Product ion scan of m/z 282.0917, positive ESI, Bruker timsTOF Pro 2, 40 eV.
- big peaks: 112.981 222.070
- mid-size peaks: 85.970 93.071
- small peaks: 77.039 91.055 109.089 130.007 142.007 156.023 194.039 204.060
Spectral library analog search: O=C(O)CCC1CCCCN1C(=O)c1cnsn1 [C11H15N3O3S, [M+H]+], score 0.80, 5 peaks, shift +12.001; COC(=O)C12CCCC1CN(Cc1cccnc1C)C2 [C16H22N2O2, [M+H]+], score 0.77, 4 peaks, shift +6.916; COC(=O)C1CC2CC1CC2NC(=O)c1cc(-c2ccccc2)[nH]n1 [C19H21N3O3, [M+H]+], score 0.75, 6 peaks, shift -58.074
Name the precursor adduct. [M+H]+
Neutral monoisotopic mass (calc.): 281.0834
Formula: C12H15N3O3S
Peak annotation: 222.070 C10H12N3OS+; 112.981 C3HN2OS+; 93.071 C7H9+
Annotation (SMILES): O=C(O)CC1CC2(CCC2)CN1C(=O)c1cnsn1
